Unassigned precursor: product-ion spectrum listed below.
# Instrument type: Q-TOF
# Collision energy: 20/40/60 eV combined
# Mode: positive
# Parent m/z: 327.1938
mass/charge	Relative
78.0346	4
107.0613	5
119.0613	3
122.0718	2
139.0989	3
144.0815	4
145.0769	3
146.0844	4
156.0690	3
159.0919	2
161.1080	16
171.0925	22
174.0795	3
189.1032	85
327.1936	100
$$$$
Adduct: [M+H]+
Neutral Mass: 326.1855
Precursor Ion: C17H23N6O+
Fragments: 189.1032 C11H13N2O+; 171.0925 C11H11N2+; 161.1080 C10H13N2+
Formula: C17H22N6O
Rdbe: 10
Groups: amide; aniline nitrogen; pyridine; pyrrolidine
Smiles: CC1CN(c2ccccn2)CC1C(=O)NCc1nncn1C1CC1
